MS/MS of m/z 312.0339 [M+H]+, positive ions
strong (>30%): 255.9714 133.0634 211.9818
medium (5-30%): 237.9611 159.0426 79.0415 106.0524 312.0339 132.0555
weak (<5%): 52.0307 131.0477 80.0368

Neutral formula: C12H14BrN3O2. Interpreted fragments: 255.9714 C8H7BrN3O2+, 237.9611 C8H5BrN3O+, 211.9818 C7H7BrN3+, 159.0426 C8H5N3O+, 133.0634 C7H7N3+, 132.0555 C7H6N3+, 131.0477 C7H5N3+. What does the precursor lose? C4H8 (butene) to 255.9714, C5H8O2 (a Boc group, as isobutene + CO2) to 211.9818. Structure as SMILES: CC(C)(C)OC(=O)Nc1ccc2ncc(Br)n2c1. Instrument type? Orbitrap ID-X, MSn scans merged into one pseudo-MS2. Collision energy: merged NCE 15/20/30/40/60.
